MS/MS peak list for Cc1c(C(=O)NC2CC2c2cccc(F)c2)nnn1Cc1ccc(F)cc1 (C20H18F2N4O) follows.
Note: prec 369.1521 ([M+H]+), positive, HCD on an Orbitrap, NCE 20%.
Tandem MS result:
<pre>
109.0445/100
121.0445/2
135.0601/37
162.0712/4
190.0661/3
218.0724/18
235.0992/4
236.0830/38
247.0988/4
369.1520/3
</pre>
